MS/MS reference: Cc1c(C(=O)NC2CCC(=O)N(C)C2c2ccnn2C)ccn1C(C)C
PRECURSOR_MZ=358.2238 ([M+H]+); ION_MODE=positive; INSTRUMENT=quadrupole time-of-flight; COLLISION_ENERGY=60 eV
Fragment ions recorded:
[80.050] 8 <C5H6N+>; [108.045] 100 <C6H6NO+>; [150.092] 12 <C9H12NO+>
